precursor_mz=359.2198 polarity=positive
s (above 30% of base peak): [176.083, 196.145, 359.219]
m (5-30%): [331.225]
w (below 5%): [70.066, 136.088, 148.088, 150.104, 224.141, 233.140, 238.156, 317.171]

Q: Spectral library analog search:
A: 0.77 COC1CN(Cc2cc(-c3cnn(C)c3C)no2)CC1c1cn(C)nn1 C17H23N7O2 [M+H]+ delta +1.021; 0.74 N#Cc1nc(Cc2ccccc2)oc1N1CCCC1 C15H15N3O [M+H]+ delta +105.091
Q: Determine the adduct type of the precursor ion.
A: [M+H]+
Q: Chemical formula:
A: C18H26N6O2
Q: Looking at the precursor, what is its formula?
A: C18H27N6O2+
Q: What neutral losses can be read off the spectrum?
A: CO (carbon monoxide) to 331.225
Q: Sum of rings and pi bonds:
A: 9
Q: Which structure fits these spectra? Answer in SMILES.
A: Cc1c(-c2cc(CN3CCC4C(C3)NC(=O)N4C(C)C)on2)cnn1C
Q: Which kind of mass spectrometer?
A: Bruker timsTOF Pro 2
Q: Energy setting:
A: 20 eV
Q: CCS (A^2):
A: 196.2
